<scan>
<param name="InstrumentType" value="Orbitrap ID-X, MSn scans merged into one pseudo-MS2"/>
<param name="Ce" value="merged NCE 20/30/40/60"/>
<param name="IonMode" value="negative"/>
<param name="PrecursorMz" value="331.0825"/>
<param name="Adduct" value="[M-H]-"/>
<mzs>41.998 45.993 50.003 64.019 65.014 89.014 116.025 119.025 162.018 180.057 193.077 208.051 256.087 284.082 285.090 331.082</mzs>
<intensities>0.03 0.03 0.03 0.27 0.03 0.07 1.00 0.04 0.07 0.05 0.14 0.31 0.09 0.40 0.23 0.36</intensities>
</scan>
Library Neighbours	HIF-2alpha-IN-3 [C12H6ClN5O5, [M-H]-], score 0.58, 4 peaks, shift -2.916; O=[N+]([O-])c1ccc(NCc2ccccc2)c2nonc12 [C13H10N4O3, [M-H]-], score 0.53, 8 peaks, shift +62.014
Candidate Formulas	C12H19F3O5S (-2.3 ppm), C10H13F5N4O3 (-3.0 ppm), C18H12N4O3 (-3.5 ppm); 42 CHNOPSFCl formulas within 5 ppm
Formula	C18H12N4O3
Precursor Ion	C18H11N4O3-
Fragments	285.090 C18H11N3O-, 284.082 C18H10N3O-, 256.087 C17H10N3-, 208.051 C12H6N3O-, 180.057 C11H6N3-, 162.018 C6H2N4O2-, 116.025 C6H2N3-, 89.014 C5HN2-
Smiles	O=[N+]([O-])c1ccc(Nc2ccccc2-c2ccccc2)c2nonc12
Name	10074-G5
